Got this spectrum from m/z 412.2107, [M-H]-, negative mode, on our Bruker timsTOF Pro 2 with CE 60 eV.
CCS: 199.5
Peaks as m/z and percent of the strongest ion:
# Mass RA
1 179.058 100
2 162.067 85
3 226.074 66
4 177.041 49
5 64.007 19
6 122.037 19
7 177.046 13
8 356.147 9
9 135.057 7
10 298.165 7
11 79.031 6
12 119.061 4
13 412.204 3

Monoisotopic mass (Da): 413.2175. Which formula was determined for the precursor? C20H26N7O3-. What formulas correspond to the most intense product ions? 226.074 C11H8N5O-; 179.058 C7H7N4O2-; 162.067 C8H8N3O-. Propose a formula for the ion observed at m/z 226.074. C11H8N5O-. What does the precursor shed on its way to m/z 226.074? C9H18N2O2. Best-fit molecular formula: C20H27N7O3. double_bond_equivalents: 11. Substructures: lactam, aniline nitrogen, nitrile, pyrazole, pyrimidine. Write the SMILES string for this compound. Cn1cc(C2C(CNc3c(C#N)c(=O)n(C)c(=O)n3C)CC(=O)N2C(C)(C)C)cn1.
